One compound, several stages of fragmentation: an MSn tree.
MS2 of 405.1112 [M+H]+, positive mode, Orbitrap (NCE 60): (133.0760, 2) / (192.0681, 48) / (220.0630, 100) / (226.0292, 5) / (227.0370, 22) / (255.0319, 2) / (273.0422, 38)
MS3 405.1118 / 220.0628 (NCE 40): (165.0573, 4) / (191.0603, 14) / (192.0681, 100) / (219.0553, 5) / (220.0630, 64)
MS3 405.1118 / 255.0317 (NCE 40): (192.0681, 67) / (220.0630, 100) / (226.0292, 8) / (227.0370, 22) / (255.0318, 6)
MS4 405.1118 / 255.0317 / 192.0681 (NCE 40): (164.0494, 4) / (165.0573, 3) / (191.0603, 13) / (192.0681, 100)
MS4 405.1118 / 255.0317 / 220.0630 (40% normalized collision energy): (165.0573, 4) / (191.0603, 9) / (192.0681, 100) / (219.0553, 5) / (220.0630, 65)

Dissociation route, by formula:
C22H18ClN4O2+, minus C8H10N2O gives C14H8ClN2O+, minus CClO gives C13H8N2+
C22H18ClN4O2+, minus C8H10N2O gives C14H8ClN2O+, minus Cl gives C14H8N2O+
1. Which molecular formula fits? C22H17ClN4O2
2. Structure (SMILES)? CC(=O)Nc1ccc(NC(=O)c2nc3ccccn3c2-c2ccc(Cl)cc2)cc1
3. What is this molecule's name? 3-(4-CHLOROPHENYL)-N-(4-ACETAMIDOPHENYL)IMIDAZO[1,2-A]PYRIDINE-2-CARBOXAMIDE
